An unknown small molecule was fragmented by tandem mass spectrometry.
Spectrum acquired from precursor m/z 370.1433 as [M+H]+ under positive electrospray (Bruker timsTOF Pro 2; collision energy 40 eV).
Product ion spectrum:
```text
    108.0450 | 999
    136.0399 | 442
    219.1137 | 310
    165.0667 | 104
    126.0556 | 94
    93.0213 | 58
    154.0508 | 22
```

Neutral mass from [M+H]+: 370.1433 - 1.0073 = 369.1360 Da.
Searched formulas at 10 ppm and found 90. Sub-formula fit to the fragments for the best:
C14H17F2N7O3 -0.2 ppm, 100%
C16H23N3O5S +0.5 ppm, 100%
C19H20ClN5O +1.0 ppm, 100%
C18H20N5O2P +1.5 ppm, 100%
Tied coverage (C16H23N3O5S / C14H17F2N7O3). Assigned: C16H23N3O5S | +0.5 ppm | RDBE 7
Sub-formulas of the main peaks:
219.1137 C12H15N2O2+, loss of C4H9NO3S
165.0667 C8H9N2O2+, loss of C8H15NO3S
136.0399 C7H6NO2+, loss of C9H18N2O3S
108.0450 C6H6NO+, loss of C10H18N2O4S
93.0213 C5H3NO+, loss of C11H21N2O4S
Fragment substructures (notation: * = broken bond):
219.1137 *C1CCCN(C(=O)c2cccc(OC)n2)C1
136.0399 *C(=O)c1cccc(OC)n1
108.0450 *c1cccc(OC)n1
93.0213 *Oc1cccc(*)n1
Formula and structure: C16H23N3O5S; COc1cccc(C(=O)N2CCCC(S(=O)(=O)N3CCOCC3)C2)n1
